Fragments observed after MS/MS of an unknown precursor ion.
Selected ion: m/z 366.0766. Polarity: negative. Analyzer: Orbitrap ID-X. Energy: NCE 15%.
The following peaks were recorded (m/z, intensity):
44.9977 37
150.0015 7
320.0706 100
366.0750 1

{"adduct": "[M+HCOO]-", "neutral_losses": "CH2O2 (formic acid from the adduct) to 320.0706", "formula": "C14H15N3O4S", "smiles": "NC(=O)C1(O)CCN(C(=O)c2cc(-c3cccs3)on2)CC1"}
